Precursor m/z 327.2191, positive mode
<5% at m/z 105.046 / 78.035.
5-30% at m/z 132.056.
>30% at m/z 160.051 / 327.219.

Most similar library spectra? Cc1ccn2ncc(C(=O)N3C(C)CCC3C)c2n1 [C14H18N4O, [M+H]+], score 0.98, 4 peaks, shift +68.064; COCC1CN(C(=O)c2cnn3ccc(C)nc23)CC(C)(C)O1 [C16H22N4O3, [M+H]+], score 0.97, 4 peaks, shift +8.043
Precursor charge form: [M+H]+
Q: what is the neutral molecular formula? C19H26N4O
Formula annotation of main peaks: 160.051 C8H6N3O+, 132.056 C7H6N3+
SMILES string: Cc1ccn2ncc(C(=O)N3CCCC4(CCCCC4)CC3)c2n1
Instrument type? Bruker timsTOF Pro 2
Which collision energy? stepped 20/40/60 eV
CCS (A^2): 180.6
